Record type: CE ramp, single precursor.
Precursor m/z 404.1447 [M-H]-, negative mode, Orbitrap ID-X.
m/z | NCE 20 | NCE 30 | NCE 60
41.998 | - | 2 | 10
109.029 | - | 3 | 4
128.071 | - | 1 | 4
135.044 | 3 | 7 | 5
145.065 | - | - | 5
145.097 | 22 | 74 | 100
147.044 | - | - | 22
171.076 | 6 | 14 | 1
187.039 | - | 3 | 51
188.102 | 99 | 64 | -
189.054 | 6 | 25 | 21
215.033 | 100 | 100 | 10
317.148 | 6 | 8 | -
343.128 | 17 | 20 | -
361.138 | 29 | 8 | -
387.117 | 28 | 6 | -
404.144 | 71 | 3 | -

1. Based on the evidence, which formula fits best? C19H23N3O7
2. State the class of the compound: Organic acids and derivatives / Carboxylic acids and derivatives
3. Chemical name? EiM07-28582
4. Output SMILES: Cc1c(CC(=O)NC(CCCCNC(N)=O)C(=O)O)c(=O)oc2cc(O)ccc12
